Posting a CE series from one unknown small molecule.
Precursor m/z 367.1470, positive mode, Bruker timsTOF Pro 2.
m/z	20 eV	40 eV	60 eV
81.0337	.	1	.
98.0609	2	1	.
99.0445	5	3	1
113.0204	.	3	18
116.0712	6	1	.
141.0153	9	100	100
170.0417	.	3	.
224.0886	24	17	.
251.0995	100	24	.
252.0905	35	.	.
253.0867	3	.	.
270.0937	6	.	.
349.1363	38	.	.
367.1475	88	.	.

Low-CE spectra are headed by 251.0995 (C13H13F2N2O+); high-CE spectra are headed by 141.0153 (C7H3F2O+).
ADDUCT	[M+H]+
FORMULA	C18H20F2N2O4
SMILES	O=C(NCC1(C(=O)O)CC1)C1CCN(C(=O)c2ccc(F)cc2F)CC1
